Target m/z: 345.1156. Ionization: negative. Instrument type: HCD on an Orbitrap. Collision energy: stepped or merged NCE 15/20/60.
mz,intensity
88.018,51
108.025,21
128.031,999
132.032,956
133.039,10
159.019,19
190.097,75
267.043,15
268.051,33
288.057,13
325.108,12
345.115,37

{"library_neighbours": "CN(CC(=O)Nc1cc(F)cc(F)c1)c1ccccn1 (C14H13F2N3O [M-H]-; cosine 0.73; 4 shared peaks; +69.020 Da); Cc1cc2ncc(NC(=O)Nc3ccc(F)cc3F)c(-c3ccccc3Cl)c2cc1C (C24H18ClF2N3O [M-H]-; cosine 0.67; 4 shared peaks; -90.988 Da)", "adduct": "[M-H]-", "candidate_formulas": "C12H17ClF2N8 (-1.2 ppm), C17H16F2N4O2 (-3.6 ppm), C13H12F2N10 (+4.1 ppm); 43 CHNOPSFCl formulas within 5 ppm", "formula": "C17H16F2N4O2", "smiles": "CN(C)Cc1noc2ccc(NC(=O)Nc3c(F)cccc3F)cc12"}
